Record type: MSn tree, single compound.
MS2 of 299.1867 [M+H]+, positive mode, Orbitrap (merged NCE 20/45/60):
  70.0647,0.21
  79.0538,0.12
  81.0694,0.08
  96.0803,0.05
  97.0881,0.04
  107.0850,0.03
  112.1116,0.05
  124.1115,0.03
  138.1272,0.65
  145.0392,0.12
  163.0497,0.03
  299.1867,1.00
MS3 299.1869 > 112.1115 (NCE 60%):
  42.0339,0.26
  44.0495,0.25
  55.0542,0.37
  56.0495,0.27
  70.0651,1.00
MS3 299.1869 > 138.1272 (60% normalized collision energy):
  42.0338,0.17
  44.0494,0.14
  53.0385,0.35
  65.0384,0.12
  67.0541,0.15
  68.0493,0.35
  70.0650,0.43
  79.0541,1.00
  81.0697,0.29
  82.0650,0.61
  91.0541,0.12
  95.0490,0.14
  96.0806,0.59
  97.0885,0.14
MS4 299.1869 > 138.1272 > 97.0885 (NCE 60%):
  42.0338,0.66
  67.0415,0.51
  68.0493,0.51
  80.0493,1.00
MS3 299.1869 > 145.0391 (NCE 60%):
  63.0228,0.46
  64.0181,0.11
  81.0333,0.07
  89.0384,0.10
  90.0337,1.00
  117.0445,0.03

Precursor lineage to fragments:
C17H23N4O+ -(C10H9N3O)-> C7H14N+
C17H23N4O+ -(C8H7N3O)-> C9H16N+ -(C3H5)-> C6H11N+
C17H23N4O+ -(C9H18N2)-> C8H5N2O+
- what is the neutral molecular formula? C17H22N4O
- Which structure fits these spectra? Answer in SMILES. CN1C2CCCC1CC(NC(=O)c1n[nH]c3ccccc13)C2
